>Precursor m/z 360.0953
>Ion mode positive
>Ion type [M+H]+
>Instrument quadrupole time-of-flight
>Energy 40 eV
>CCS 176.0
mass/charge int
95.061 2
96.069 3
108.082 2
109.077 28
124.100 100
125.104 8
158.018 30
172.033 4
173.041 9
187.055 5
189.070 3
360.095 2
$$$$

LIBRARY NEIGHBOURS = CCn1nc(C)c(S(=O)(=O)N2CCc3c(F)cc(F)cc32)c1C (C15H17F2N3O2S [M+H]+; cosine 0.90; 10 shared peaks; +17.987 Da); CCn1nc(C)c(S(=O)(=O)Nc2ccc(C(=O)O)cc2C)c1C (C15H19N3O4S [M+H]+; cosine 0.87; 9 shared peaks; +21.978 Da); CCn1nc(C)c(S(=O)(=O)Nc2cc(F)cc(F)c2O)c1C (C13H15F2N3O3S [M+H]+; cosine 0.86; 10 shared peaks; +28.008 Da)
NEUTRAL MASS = 359.0871
FORMULA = C15H19ClFN3O2S
PRECURSOR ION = C15H20ClFN3O2S+
SMILES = CCN(c1ccc(Cl)cc1F)S(=O)(=O)c1c(C)nn(CC)c1C
